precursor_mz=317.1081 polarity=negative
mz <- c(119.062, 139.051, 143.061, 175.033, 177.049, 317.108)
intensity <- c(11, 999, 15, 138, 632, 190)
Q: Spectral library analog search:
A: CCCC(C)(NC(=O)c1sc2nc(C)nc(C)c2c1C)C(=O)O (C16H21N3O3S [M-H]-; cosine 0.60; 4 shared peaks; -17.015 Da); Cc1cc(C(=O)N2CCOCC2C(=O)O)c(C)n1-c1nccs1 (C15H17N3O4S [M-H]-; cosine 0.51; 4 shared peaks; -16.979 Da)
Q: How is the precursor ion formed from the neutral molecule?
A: [M-H]-
Q: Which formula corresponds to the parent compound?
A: C15H18N4O2S
Q: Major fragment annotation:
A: 177.049 C9H9N2S-; 175.033 C9H7N2S-; 139.051 C6H7N2O2-
Q: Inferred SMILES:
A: Cc1nc(C)c2c(C)c(C(=O)NCC(=O)NC3CC3)sc2n1
Q: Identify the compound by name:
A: N-cyclopropyl-2-({2,4,5-trimethylthieno[2,3-d]pyrimidin-6-yl}formamido)acetamide
Q: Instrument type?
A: Bruker timsTOF Pro 2
Q: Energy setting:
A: stepped 20/40/60 eV
Q: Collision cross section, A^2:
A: 181.0
